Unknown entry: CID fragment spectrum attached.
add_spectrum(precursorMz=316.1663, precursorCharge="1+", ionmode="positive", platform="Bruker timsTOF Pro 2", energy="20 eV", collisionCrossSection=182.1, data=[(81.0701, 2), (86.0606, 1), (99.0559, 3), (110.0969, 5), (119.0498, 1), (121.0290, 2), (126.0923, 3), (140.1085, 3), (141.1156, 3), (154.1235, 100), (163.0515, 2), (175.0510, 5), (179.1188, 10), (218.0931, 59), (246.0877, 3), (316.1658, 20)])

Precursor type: [M+H-NH3]+. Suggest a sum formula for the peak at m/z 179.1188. C10H15N2O+. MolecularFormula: C17H24N4O3. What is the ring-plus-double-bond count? 8. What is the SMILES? Cc1cc(C(=O)N2CCC(N3CCCC3C(N)=O)CC2)cc(O)n1. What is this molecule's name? 1-[1-(2-hydroxy-6-methylpyridine-4-carbonyl)piperidin-4-yl]pyrrolidine-2-carboxamide.
